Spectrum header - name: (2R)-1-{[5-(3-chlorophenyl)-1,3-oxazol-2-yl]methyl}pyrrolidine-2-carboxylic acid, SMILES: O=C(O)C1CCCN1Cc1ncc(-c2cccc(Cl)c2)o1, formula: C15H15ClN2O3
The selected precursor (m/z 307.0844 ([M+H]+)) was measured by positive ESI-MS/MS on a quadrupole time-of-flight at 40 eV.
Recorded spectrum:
(137.0158) 999
(100.0761) 249
(128.0713) 208
(192.0216) 182
(102.0468) 65
(138.9956) 37
(70.0657) 27
(101.0390) 23
CCS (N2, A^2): 174.0
